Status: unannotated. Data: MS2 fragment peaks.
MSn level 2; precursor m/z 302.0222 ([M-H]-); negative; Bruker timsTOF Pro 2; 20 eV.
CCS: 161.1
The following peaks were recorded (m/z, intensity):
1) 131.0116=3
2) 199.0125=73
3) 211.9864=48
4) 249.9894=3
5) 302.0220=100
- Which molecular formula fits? C11H8F3N3O2S
- Name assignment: 2,4,5-trifluoro-N-[3-(methoxymethyl)-1,2,4-thiadiazol-5-yl]benzamide
- Structure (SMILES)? COCc1nsc(NC(=O)c2cc(F)c(F)cc2F)n1
